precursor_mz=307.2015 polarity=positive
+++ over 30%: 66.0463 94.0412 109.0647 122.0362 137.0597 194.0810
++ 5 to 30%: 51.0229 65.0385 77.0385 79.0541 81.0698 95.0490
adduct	[M+H]+
neutral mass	306.1943
candidate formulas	C17H26N2O3 (-0.4 ppm), C11H27N6O2P (+3.0 ppm), C14H27FN2O4 (-4.1 ppm); 7 CHNOPSFCl formulas within 5 ppm
formula	C17H26N2O3
groups	amide; methoxy; secondary amine; benzene ring
smiles	COc1cccc(CNC2CC2)c1OCC(=O)NC(C)(C)C
instrument	Orbitrap ID-X, MSn scans merged into one pseudo-MS2
collision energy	NCE 20/30/40/60 merged
